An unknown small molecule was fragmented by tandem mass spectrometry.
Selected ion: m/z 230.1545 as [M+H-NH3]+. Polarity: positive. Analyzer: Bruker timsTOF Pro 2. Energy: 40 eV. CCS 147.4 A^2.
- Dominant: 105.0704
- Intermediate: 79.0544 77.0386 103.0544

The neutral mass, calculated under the [M+H-NH3]+ assumption, is 230.1545 + 16.0193 = 246.1738 Da.
The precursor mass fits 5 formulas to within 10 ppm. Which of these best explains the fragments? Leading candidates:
C15H22N2O +2.3 ppm, 100%
C12H23FN2O2 -2.4 ppm, 14%
C8H19FN8 +8.5 ppm, 90%
Note: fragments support C15H22N2O best. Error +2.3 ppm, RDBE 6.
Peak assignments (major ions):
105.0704 C8H9+, loss of C7H11NO
103.0544 C8H7+, loss of C7H13NO
79.0544 C6H7+, loss of C9H13NO
77.0386 C6H5+, loss of C9H15NO; phenyl
Fragment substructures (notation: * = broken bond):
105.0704 *CCc1ccccc1
103.0544 *CCc1ccccc1
79.0544 *c1ccccc1
77.0386 *c1ccccc1
The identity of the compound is CN(CCc1ccccc1)C(=O)CC1(N)CCC1, formula C15H22N2O.
